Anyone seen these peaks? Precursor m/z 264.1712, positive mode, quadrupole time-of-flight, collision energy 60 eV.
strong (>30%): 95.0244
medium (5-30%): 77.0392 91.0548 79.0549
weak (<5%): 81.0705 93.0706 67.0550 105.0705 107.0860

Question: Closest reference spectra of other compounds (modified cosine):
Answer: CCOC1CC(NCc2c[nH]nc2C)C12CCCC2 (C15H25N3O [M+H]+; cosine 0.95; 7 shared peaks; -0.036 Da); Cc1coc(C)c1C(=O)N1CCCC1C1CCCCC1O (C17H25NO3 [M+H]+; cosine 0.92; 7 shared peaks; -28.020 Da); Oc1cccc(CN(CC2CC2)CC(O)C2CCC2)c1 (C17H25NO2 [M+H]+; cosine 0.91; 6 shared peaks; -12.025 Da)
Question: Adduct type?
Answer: [M+H]+
Question: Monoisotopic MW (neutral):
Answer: 263.1634
Question: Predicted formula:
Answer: C14H21N3O2
Question: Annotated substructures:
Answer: amide; pyrazole
Question: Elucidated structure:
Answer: c1cc(C(=O)NCC2CCC3(CCCCC3)O2)n[nH]1
Question: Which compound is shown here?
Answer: N-({1-oxaspiro[4.5]decan-2-yl}methyl)-1H-pyrazole-3-carboxamide
